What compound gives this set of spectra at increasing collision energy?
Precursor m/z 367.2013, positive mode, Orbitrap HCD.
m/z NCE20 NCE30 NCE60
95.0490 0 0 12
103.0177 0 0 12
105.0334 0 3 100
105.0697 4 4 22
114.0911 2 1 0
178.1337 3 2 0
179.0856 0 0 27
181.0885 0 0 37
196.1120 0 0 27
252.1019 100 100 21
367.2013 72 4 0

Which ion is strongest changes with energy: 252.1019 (C16H14NO2+) at the low end, 105.0334 (C7H5O+) at the high end.
ADDUCT: [M+H]+
FORMULA: C22H26N2O3
SMILES: COCC1CCN(C(=O)c2ccc(C(=O)NCc3cccc(C)c3)cc2)C1
